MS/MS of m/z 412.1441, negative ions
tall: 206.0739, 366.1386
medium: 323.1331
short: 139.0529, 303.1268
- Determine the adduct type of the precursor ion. [M+HCOO]-
- Formulas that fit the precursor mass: C18H23ClFN3O2 (-1.1 ppm), C11H23ClFN9S (-2.9 ppm), C18H22FNO6 (+7.6 ppm); 73 CHNOPSFCl formulas within 10 ppm
- Which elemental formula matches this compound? C18H23ClFN3O2
- Connectivity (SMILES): N(CC1(c2cccc(Cl)c2F)CCCC1)C(=O)C1CCCN1C(N)=O
- MS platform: Bruker timsTOF Pro 2
- Energy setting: 20/40/60 eV combined
- Collision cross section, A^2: 189.3
